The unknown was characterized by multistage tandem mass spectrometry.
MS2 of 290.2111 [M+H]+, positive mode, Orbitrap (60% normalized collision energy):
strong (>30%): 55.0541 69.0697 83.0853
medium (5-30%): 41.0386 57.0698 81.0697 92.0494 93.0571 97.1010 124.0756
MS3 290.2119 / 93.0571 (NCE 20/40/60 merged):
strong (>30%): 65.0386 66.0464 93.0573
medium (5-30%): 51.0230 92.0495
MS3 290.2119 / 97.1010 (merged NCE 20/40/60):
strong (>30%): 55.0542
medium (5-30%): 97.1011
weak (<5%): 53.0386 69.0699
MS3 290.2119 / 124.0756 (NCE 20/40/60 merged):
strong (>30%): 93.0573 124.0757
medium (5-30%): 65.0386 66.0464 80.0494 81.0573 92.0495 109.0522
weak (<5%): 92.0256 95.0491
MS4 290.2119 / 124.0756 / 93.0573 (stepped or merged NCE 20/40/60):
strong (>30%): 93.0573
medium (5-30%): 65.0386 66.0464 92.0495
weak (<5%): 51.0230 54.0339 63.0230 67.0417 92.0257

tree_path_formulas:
C18H28NO2+, minus C12H21O2 gives C6H7N+
C18H28NO2+, minus C11H15NO2 gives C7H13+
C18H28NO2+, minus C11H18O gives C7H10NO+, minus CH3O gives C6H7N+
Q: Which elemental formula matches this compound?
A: C18H27NO2
Q: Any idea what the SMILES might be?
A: COc1ccc(NC(=O)C2CC(C)CCC2C(C)C)cc1
